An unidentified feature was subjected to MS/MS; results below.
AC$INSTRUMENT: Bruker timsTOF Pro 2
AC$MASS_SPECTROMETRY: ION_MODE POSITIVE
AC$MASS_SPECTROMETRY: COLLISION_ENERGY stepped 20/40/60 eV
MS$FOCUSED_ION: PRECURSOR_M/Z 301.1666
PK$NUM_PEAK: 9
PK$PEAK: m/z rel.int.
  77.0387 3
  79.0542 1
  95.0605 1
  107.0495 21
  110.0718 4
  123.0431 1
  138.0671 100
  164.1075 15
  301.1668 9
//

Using [M+H]+, the arithmetic 301.1666 - 1.0073 gives 300.1593 Da for M.
Taking C16H20N4O2 from the 25 candidates at 10 ppm (+2.3 ppm error, RDBE 9).
Key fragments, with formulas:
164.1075 C10H14NO+, loss of C6H7N3O
138.0671 C6H8N3O+, loss of C10H13NO
110.0718 C5H8N3+, loss of C11H13NO2
107.0495 C7H7O+, loss of C9H14N4O
77.0387 C6H5+, loss of C10H16N4O2; phenyl
Fragment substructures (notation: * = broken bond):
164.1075 *N(Cc1cccc(O)c1)C1CC1
138.0671 *C(=O)Nc1cc(C)nn1C
110.0718 *Nc1cc(C)nn1C
107.0495 *Cc1cccc(O)c1
In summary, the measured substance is Cc1cc(NC(=O)N(Cc2cccc(O)c2)C2CC2)n(C)n1, of composition C16H20N4O2.
